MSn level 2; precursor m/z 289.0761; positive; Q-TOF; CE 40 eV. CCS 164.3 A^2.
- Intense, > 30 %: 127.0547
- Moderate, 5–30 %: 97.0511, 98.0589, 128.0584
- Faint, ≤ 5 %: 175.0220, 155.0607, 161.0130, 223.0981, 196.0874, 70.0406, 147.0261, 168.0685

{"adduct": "[M+H]+", "formula": "C13H12N4O2S", "smiles": "Cn1ncnc1NS(=O)(=O)c1ccc2ccccc2c1", "name": "N-(1-methyl-1H-1,2,4-triazol-5-yl)naphthalene-2-sulfonamide"}
